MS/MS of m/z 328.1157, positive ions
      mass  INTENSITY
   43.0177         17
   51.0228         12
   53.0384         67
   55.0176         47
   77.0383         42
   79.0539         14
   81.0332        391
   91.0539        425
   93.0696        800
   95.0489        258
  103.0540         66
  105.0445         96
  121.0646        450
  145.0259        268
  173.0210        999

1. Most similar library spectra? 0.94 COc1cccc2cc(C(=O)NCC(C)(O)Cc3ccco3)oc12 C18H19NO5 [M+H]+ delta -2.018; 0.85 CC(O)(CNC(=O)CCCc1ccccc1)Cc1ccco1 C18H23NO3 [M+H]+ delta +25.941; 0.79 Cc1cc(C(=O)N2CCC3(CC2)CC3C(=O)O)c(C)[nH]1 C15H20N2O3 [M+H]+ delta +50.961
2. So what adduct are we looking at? [M+H]+
3. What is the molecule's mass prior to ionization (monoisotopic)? 327.1082
4. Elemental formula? C16H16F3NO3
5. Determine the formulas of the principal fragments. 173.0210 C8H4F3O+, 121.0646 C8H9O+, 93.0696 C7H9+
6. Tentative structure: CC(O)(CNC(=O)c1ccccc1C(F)(F)F)Cc1ccco1
7. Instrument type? Orbitrap ID-X
8. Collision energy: NCE 60%
